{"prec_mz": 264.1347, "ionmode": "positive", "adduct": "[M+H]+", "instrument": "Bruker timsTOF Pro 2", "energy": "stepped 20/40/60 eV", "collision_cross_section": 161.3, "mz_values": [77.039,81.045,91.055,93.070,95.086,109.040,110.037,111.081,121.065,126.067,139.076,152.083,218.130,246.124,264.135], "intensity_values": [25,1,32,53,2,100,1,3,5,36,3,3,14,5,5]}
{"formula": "C13H17N3O3", "smiles": "Cc1c[nH]nc1C(=O)NC1CC2CC(C(=O)O)CC21", "name": "rac-(1R,5R,6S)-6-(4-methyl-1H-pyrazole-3-amido)bicyclo[3.2.0]heptane-3-carboxylic acid"}
